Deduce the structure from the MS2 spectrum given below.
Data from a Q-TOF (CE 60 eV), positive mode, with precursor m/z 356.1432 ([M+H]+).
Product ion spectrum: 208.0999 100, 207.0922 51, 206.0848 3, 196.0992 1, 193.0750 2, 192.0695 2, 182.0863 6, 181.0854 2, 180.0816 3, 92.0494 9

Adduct [M+H]+ -> M = 356.1432 - 1.0073 = 355.1359 Da
The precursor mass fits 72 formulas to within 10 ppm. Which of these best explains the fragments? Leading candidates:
C19H21N3O2S +1.3 ppm, 100%
C18H23ClFNO3 +2.5 ppm, 100%
C9H19F2N9O2S +2.5 ppm, 100%
Candidate C19H21N3O2S preferred (+1.3 ppm, RDBE 11); candidates such as C18H23ClFNO3 achieve the same coverage only with more heteroatom kinds.
Fragment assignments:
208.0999 C14H12N2+, loss of C5H10NO2S
207.0922 C14H11N2+, loss of C5H11NO2S
Substructures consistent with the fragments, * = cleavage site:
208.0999 *c1ccc(-c2cn3ccc(C)cc3n2)cc1
207.0922 *c1ccc(-c2cn3ccc(C)cc3n2)cc1
We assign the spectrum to 1-(4-{7-methylimidazo[1,2-a]pyridin-2-yl}benzenesulfonyl)piperidine, formula C19H21N3O2S, SMILES Cc1ccn2cc(-c3ccc(S(=O)(=O)N4CCCCC4)cc3)nc2c1.
